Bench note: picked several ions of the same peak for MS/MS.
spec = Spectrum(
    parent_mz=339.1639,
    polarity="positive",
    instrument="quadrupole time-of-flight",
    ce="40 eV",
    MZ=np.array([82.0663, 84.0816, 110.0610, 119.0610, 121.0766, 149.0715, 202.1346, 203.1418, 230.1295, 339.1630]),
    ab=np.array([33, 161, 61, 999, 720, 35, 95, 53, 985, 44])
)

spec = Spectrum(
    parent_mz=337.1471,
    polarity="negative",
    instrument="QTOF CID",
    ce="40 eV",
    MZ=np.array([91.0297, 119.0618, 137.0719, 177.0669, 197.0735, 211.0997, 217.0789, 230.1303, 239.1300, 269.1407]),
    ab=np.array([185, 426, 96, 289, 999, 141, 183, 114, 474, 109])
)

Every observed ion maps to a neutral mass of 338.1566 from 339.1639 as [M+H]+; 338.1544 from 337.1471 as [M-H]-.
formula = C16H20F2N4O2
fragments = from the [M+H]+ precursor, 149.0715 C8H9N2O+; 84.0816 C5H10N+; 82.0663 C5H8N+
smiles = O=C(NCC(F)F)C1CCCCN1C(=O)c1ccnc(C2CC2)n1
